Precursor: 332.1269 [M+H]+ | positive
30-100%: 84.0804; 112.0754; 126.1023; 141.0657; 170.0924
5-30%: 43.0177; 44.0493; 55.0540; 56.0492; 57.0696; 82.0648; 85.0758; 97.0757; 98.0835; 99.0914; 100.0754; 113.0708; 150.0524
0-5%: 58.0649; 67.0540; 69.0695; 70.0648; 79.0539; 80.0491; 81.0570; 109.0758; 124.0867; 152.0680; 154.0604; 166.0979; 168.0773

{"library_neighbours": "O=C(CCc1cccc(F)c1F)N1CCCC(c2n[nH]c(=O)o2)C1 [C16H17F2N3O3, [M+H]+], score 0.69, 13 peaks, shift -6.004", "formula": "C13H21N3O5S", "smiles": "CC(C)(C)S(=O)(=O)CC(=O)N1CCCC(c2n[nH]c(=O)o2)C1", "instrument": "Orbitrap ID-X", "collision_energy": "60% (normalized)"}
